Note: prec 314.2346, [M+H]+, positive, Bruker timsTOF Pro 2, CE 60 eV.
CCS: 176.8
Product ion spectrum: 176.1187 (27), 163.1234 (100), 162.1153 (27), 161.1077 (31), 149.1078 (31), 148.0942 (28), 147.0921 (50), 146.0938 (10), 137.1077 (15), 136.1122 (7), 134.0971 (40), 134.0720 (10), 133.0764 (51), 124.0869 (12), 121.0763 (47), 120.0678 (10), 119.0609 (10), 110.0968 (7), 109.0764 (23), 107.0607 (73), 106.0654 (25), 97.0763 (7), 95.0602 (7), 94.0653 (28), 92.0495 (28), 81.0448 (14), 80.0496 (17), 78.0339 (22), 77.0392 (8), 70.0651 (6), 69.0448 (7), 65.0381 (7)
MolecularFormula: C18H27N5
Best-matching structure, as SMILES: CCC(NCc1ccc(N2CCCC2)nc1)c1cnn(CC)c1
